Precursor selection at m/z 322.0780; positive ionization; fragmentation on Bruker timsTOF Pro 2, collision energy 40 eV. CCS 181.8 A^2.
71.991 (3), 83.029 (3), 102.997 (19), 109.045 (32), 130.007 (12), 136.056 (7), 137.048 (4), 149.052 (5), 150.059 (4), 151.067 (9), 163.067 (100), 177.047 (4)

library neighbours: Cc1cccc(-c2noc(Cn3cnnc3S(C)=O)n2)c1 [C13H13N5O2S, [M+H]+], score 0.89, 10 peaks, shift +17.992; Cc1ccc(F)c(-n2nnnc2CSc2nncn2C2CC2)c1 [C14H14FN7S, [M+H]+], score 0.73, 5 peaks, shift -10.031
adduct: [M+H]+
formula: C13H12FN5O2S
fragments: 163.067 C9H8FN2+; 151.067 C8H8FN2+; 149.052 C8H6FN2+; 130.007 C3H4N3OS+; 109.045 C7H6F+
smiles: Cc1ccc(-c2noc(Cn3cnnc3S(C)=O)n2)cc1F
